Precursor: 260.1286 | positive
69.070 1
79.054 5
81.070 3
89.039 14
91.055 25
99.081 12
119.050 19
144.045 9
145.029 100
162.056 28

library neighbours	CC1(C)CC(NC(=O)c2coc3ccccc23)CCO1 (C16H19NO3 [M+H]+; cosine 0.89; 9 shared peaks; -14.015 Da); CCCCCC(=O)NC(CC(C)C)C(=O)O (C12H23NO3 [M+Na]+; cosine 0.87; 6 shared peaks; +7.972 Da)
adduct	[M+H]+
neutral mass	259.1208
formula	C15H17NO3
precursor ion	C15H18NO3+
smiles	CC1(NC(=O)c2cc3ccccc3o2)CCCOC1
name	N-(3-methyloxan-3-yl)-1-benzofuran-2-carboxamide
instrument	Bruker timsTOF Pro 2
collision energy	40 eV
ccs	159.1
